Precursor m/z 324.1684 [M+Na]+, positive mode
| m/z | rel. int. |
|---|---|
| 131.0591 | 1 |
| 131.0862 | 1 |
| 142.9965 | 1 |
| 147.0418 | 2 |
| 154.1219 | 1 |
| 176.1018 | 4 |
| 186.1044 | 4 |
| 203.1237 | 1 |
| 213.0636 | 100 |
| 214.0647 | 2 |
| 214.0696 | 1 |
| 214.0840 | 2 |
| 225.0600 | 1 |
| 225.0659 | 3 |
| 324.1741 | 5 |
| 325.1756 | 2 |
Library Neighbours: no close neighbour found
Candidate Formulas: C17H23N3O2 (+0.5 ppm), C12H26F3N3S (-2.6 ppm), C12H24ClN7 (+3.3 ppm), C16H28ClNO2 (-5.6 ppm), C13H19N9 (+9.4 ppm); 15 CHNOPSFCl formulas within 10 ppm
Formula: C17H23N3O2
Fragments: 213.0636 C10H10N2NaO2+, 186.1044 C11H12N3+
Smiles: C=CC1CCN(C(=O)NCc2cccc(NC(C)=O)c2)CC1
Instrument: Bruker timsTOF Pro 2
Collision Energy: 40 eV
Ccs: 179.3
